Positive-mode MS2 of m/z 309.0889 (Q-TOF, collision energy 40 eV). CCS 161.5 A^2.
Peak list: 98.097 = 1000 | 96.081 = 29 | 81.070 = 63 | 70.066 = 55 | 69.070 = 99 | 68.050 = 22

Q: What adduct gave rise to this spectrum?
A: [M+H]+
Q: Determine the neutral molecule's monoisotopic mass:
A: 308.0806
Q: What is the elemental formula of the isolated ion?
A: C12H16F3N2O2S+
Q: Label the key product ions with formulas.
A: 98.097 C6H12N+; 81.070 C6H9+; 69.070 C5H9+
Q: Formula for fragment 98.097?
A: C6H12N+
Q: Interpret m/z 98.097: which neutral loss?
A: C6H4F3NO2S
Q: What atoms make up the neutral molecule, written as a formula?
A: C12H15F3N2O2S
Q: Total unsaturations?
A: 5
Q: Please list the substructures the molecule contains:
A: secondary amine, sulfonamide, benzene ring, piperidine, aryl fluoride
Q: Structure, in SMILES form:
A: CC1CNCCC1NS(=O)(=O)c1c(F)cc(F)cc1F
